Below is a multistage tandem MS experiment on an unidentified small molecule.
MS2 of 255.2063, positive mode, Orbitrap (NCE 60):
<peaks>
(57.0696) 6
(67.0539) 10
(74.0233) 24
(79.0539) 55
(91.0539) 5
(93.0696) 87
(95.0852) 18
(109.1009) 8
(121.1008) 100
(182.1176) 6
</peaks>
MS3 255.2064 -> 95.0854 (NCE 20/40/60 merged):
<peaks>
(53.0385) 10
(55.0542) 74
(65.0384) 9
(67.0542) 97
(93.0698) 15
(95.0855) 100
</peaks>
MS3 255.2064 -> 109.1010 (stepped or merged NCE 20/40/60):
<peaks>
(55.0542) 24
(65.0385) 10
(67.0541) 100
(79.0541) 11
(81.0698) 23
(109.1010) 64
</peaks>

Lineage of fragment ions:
C14H27N2O2+ -(C7H16N2O2)-> C7H11+
C14H27N2O2+ -(C6H14N2O2)-> C8H13+
{"adduct": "[M+H]+", "formula": "C14H26N2O2", "smiles": "CC(C)(C)OC(=O)NCC12CCC(N)(CC1)CC2"}
